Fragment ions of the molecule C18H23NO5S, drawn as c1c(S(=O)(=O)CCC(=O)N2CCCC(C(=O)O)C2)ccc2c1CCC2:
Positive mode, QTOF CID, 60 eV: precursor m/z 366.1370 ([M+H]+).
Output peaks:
• (84.0808 45) = C5H10N+
• (103.0543 11) = C8H7+
• (112.0762 43) = C6H10NO+
• (115.0543 23) = C9H7+
• (116.0626 75) = C9H8+
• (124.0759 14) = C7H10NO+
• (137.0424 25) = C8H9S+
• (165.0374 100) = C9H9OS+
CCS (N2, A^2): 187.6
